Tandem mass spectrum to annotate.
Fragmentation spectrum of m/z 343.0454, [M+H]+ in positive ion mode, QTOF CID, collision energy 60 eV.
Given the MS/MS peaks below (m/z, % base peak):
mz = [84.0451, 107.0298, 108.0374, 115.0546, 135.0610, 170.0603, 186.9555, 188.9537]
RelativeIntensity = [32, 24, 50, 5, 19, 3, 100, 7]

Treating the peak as [M+H]+ leaves a neutral of 343.0454 - 1.0073 = 342.0381 Da.
Allowing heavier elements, C14H16BrFN2O2 fits at +0.6 ppm (RDBE 7).
MS2 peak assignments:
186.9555 C7H5BrF+, loss of C7H12N2O2
135.0610 C9H8F+, loss of C5H9BrN2O2
115.0546 C9H7+, loss of C5H10BrFN2O2
84.0451 C4H6NO+, loss of C10H11BrFNO
Confirmed: CCC(NC(=O)C1CCC(=O)N1)c1cc(F)cc(Br)c1 (C14H16BrFN2O2).
